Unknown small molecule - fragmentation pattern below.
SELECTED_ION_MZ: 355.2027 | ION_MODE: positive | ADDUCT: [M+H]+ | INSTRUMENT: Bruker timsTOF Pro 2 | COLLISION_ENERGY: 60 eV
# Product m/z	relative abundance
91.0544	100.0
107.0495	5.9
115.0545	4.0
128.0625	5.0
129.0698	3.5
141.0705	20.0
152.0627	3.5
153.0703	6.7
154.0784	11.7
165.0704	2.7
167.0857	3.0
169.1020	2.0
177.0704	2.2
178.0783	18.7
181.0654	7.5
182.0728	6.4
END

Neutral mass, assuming [M+H]+: 355.2027 - 1.0073 = 354.1954 Da.
Mass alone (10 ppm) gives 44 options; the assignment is C21H26N2O3, error +3.1 ppm, RDBE 10.
Consistent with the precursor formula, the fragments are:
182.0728 C13H10O+, loss of C8H17N2O2
181.0654 C13H9O+, loss of C8H18N2O2
178.0783 C14H10+, loss of C7H17N2O3
154.0784 C12H10+, loss of C9H17N2O3
153.0703 C12H9+, loss of C9H18N2O3
141.0705 C11H9+, loss of C10H18N2O3
91.0544 C7H7+, loss of C14H20N2O3; benzyl/tropylium
Annotated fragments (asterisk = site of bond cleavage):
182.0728 *c1cccc(OCc2ccccc2)c1
181.0654 *c1cccc(OCc2ccccc2)c1
91.0544 *Cc1ccccc1
Identified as c1ccc(COc2cccc(CN3CCCC(O)(CC(N)=O)C3)c2)cc1 (molecular formula C21H26N2O3).
